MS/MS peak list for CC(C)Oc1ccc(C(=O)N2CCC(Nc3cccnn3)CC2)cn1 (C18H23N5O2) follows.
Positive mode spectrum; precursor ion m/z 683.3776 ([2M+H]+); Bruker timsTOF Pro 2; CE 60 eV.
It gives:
strong (>30%): 179.1307 300.1454 122.0247
medium (5-30%): 164.0706 84.0816 205.1006 96.0580
weak (<5%): 259.1189
Ion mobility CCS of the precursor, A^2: 265.7
